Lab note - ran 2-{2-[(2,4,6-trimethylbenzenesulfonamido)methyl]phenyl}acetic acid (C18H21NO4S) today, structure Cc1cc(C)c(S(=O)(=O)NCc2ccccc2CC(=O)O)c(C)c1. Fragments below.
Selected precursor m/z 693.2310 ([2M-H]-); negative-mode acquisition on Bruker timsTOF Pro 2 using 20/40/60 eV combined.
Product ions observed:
134.1171[19%]
198.0546[4%]
198.0590[10%] <C9H12NO2S->
302.1214[100%] <C17H20NO2S->
346.1104[80%] <C18H20NO4S->
